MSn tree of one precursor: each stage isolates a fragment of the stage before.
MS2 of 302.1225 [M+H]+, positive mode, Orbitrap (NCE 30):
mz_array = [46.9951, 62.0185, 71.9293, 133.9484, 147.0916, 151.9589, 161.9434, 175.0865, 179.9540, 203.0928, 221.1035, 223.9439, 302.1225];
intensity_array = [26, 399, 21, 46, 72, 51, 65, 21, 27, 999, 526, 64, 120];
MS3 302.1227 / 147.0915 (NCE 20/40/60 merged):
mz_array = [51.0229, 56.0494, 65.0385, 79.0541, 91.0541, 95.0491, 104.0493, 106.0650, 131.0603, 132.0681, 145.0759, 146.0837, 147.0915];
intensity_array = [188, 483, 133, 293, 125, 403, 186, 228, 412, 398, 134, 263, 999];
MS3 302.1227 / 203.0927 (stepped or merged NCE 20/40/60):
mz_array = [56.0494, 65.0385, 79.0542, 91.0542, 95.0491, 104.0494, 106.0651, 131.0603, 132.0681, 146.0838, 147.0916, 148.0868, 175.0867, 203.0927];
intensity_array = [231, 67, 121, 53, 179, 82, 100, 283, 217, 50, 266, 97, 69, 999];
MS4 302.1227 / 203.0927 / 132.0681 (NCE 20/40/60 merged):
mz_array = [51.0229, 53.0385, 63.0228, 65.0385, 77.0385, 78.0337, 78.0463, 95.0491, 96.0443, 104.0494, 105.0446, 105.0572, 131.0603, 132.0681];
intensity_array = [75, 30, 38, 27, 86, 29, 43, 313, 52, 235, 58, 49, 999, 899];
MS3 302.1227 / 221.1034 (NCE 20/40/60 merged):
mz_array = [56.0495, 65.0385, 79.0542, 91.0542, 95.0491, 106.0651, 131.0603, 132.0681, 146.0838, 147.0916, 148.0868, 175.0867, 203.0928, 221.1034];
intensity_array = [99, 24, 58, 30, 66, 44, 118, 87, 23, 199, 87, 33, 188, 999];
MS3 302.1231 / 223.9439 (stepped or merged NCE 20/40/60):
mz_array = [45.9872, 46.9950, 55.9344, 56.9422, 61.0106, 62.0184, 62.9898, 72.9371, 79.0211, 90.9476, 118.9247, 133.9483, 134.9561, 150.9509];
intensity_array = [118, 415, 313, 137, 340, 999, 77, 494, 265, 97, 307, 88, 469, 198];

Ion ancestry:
C12H15F3N5O+, minus C2H4F3N gives C10H11N4O+
Question: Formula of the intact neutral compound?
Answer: C12H14F3N5O
Question: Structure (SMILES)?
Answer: Cc1nn(C)c(C)c1-c1cc(C(=O)NCC(F)(F)F)[nH]n1
